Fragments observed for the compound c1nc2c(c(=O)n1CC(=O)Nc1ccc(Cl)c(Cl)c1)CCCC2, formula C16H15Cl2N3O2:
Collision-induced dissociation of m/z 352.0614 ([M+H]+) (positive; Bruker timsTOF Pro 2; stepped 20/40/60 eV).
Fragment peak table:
> 30 %: 151.087, 352.062
5–30 %: 95.061, 96.081, 124.076, 135.092, 163.087
≤ 5 %: 77.039, 79.054, 81.057, 123.056, 123.092, 136.076, 138.011, 139.019, 167.014, 173.988
